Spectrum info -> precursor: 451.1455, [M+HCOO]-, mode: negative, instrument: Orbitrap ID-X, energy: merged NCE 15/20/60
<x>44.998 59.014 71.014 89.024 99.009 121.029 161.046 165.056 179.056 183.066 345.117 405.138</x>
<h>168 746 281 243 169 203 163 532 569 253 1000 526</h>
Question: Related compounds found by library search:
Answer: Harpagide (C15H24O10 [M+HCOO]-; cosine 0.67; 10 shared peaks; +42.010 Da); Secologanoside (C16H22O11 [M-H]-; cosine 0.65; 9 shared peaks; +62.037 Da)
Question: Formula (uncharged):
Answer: C17H26O11
Question: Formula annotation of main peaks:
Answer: 179.056 C6H11O6-, 165.056 C9H9O3-, 59.014 C2H3O2-
Question: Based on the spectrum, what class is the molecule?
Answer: Terpene glycosides
Question: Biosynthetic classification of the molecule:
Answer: Terpenoids > Monoterpenoids
Question: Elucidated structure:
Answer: CC(=O)OC1(C)CC(O)C2(O)C=COC(OC3OC(CO)C(O)C(O)C3O)C12
Question: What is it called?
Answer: 8-O-Acetylharpagide
